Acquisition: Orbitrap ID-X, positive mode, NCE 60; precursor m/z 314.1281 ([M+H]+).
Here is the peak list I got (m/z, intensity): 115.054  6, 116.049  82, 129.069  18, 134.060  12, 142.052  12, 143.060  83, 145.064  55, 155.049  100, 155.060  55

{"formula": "C20H15N3O", "groups": "amide, benzene ring, indole", "smiles": "O=C(NN=Cc1c[nH]c2ccccc12)c1cccc2ccccc12"}
